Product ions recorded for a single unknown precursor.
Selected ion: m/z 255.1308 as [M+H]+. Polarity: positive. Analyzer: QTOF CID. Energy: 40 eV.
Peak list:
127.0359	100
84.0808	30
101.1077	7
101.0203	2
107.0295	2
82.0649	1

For [M+H]+ the neutral molecule weighs 255.1308 - 1.0073 = 254.1235.
Mass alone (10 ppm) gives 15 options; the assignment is C13H16F2N2O, error +1.8 ppm, RDBE 6.
Fragments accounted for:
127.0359 C7H5F2+, loss of C6H12N2O
101.1077 C5H13N2+, loss of C8H4F2O
84.0808 C5H10N+, loss of C8H7F2NO
Cleavage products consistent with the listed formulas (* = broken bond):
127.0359 *Cc1c(F)cccc1F
101.1077 *N1CCC(CN)C1
Formula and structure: C13H16F2N2O; c1ccc(F)c(CC(=O)N2CCC(CN)C2)c1F
